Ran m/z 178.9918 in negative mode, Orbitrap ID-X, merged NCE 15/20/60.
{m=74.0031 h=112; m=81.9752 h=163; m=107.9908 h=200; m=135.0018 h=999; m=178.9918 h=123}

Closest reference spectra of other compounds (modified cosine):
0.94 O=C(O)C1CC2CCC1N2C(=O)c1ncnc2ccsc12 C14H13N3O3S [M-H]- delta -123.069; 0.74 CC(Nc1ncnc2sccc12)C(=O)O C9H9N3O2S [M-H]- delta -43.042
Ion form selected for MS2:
[M-H]-
Exact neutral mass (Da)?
179.9993
Write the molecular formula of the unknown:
C7H4N2O2S
Inferred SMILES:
O=C(O)c1ncnc2sccc12
